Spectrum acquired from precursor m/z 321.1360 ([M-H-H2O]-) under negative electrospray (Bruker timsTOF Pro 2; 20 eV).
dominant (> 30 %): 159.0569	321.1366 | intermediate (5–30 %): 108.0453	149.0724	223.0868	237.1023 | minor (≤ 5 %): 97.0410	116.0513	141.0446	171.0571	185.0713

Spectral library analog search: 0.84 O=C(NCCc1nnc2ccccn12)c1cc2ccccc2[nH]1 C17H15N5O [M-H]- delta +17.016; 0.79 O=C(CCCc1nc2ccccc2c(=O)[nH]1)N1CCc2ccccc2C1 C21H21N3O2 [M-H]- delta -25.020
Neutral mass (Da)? 340.1535
Neutral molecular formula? C18H20N4O3
Formula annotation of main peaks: 237.1023 C15H13N2O-, 223.0868 C14H11N2O-, 185.0713 C11H9N2O-, 171.0571 C10H7N2O-, 159.0569 C9H7N2O-, 149.0724 C8H9N2O-, 141.0446 C9H5N2-, 108.0453 C6H6NO-
Deduced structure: Cc1noc(CC2(O)CCCN(C(=O)c3cccc4cc[nH]c34)C2)n1
Substance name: 1-(1H-indole-7-carbonyl)-3-[(3-methyl-1,2,4-oxadiazol-5-yl)methyl]piperidin-3-ol
